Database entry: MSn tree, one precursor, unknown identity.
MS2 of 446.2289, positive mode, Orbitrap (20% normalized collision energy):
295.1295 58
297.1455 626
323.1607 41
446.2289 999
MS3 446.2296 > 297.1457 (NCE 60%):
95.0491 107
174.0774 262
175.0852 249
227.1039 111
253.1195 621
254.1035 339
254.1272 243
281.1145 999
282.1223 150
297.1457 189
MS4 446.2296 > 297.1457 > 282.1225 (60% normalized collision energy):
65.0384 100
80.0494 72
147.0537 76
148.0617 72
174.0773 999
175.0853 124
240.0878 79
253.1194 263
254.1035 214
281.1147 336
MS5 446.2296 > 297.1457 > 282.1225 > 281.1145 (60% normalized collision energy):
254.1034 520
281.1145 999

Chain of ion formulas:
C24H28N7O2+ -(C9H11NO)-> C15H17N6O+ -(CH3)-> C14H14N6O+ -(H)-> C14H13N6O+
Adduct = [M+H]+
Formula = C24H27N7O2
Smiles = COc1cccc(Nc2nc(N3CCN(c4ccccc4OC)CC3)nc3c2cnn3C)c1
